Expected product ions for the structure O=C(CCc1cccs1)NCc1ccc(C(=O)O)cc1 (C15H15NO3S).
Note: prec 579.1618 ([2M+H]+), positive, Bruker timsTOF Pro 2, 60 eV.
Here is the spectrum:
m/z 135.0451;100, 152.0730;21, 272.0741;15, 107.0527;13, 155.0498;12, 123.0818;12, 97.0113;9, 107.0478;9, 134.0602;7, 79.0572;6.
